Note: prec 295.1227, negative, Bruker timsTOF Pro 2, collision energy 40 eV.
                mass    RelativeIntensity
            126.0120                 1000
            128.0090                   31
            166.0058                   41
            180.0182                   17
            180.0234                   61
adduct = [M-H]-
neutral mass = 296.1292
formula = C15H21ClN2O2
precursor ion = C15H20ClN2O2-
fragments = 180.0234 C9H7ClNO-; 166.0058 C8H5ClNO-; 126.0120 C6H5ClN-
smiles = C1CC(CO)CCN1CCC(=O)Nc1ccc(Cl)cc1
name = N-(4-chlorophenyl)-3-[4-(hydroxymethyl)piperidin-1-yl]propanamide
